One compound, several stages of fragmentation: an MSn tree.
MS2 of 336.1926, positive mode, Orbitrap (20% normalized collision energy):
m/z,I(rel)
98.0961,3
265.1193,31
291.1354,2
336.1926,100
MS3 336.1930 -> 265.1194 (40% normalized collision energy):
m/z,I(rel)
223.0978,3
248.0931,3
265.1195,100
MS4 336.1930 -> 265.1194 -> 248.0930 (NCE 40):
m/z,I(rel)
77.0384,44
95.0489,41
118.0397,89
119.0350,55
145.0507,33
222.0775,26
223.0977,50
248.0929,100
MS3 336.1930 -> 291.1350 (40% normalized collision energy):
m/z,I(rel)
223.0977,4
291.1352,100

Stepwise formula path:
C18H22N7+ -(C4H9N)-> C14H13N6+ -(H3N)-> C14H10N5+
C18H22N7+ -(C2H7N)-> C16H15N6+
{"adduct": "[M+H]+", "formula": "C18H21N7", "smiles": "CCN1CCN(c2nc(Nc3ccccc3)c3nccnc3n2)CC1"}
